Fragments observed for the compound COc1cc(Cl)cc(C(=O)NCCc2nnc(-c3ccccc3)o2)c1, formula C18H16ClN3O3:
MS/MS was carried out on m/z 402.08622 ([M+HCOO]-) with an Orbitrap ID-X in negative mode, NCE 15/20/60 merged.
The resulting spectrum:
strong (>30%): 44.99773 184.01647 [C8H7ClNO2-] 356.08021 [C18H15ClN3O3-]
medium (5-30%): 41.99809 [CNO-] 61.98785 117.04536 [C7H5N2-]
weak (<5%): 159.05588 [C9H7N2O-]
